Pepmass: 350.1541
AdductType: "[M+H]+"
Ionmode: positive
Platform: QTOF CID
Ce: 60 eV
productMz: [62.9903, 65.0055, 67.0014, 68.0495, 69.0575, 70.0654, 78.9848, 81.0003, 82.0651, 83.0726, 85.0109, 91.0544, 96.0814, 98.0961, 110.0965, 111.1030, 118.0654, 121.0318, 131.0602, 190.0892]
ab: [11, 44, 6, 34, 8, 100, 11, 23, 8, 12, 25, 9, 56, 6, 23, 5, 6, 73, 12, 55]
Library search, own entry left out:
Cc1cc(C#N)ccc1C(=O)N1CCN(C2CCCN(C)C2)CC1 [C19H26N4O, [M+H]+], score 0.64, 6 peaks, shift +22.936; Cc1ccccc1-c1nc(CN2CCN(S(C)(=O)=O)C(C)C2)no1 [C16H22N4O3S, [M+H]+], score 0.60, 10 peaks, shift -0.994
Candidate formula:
C17H23N3O3S
MS2 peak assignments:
190.0892 C8H16NO2S+; 121.0318 C4H9O2S+; 110.0965 C7H12N+; 96.0814 C6H10N+; 81.0003 CH5O2S+; 70.0654 C4H8N+; 68.0495 C4H6N+; 65.0055 CH5OS+
What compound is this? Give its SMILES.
Cc1ccc(-c2noc(CN(C(C)CS(C)(=O)=O)C3CC3)n2)cc1
Can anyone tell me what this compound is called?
N-(1-methanesulfonylpropan-2-yl)-N-{[3-(4-methylphenyl)-1,2,4-oxadiazol-5-yl]methyl}cyclopropanamine
